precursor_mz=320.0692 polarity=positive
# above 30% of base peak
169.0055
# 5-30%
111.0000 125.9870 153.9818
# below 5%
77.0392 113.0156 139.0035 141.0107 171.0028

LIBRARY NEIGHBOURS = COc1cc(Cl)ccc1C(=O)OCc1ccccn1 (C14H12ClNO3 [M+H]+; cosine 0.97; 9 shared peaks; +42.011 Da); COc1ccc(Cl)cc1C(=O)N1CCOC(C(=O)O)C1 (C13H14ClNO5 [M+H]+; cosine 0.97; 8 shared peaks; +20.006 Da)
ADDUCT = [M+H]+
NEUTRAL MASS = 319.0611
CANDIDATE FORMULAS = C17H10ClN5 (-1.7 ppm), C16H14ClNO4 (+2.5 ppm), C15H14NO5P (+3.0 ppm), C17H15ClFNS (+6.7 ppm); 71 CHNOPSFCl formulas within 10 ppm
FORMULA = C16H14ClNO4
SMILES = COC(=O)c1ccc(NC(=O)c2cc(Cl)ccc2OC)cc1
INSTRUMENT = Bruker timsTOF Pro 2
COLLISION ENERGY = 40 eV
CCS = 177.3
